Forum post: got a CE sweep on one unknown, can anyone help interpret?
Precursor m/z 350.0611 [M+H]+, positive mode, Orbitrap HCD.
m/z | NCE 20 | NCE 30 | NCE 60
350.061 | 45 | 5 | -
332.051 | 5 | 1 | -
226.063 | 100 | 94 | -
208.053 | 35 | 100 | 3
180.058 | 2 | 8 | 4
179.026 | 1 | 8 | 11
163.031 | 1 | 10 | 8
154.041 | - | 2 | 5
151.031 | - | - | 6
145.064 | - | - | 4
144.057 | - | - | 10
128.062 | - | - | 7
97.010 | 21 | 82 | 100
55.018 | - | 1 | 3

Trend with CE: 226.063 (C11H13ClNO2+) dominant early, 97.010 (C5H5S+) dominant late.
1. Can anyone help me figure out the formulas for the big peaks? 226.063 C11H13ClNO2+; 208.053 C11H11ClNO+; 179.026 C10H8ClO+; 97.010 C5H5S+
2. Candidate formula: C17H16ClNO3S
3. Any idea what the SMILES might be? O=C(O)C1CN(C(=O)Cc2ccsc2)CC1c1ccc(Cl)cc1
